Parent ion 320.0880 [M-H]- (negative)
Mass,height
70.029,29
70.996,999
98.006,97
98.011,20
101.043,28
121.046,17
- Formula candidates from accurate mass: C13H10F3N7 (+0.9 ppm), C15H16FN3O2S (+1.7 ppm), C14H15N3O6 (-2.5 ppm), C14H18ClF2NO3 (+3.0 ppm), C10H16F5N3OS (+5.8 ppm); 60 CHNOPSFCl formulas within 10 ppm
- Formula: C15H16FN3O2S
- Fragment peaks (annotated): 98.006 C4H4NS-
- Equivalents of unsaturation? 9
- Inferred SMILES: Cc1ncsc1C(=O)NCC(Cc1ccc(F)cc1)C(N)=O
- Instrument: Bruker timsTOF Pro 2
- Energy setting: 60 eV
- CCS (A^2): 173.1
